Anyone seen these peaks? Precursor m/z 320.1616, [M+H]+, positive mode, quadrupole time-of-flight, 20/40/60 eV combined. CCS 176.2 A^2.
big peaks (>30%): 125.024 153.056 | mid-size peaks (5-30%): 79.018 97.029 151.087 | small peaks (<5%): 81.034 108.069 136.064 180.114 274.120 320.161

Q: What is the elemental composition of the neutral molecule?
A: C16H21N3O4
Q: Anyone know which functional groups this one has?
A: ester; amide; furan; pyrazole
Q: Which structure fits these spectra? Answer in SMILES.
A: CCOC(=O)c1ccc(CNC(=O)c2cc(C(C)C)n(C)n2)o1
Q: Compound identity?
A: ethyl 5-({[1-methyl-5-(propan-2-yl)-1H-pyrazol-3-yl]formamido}methyl)furan-2-carboxylate
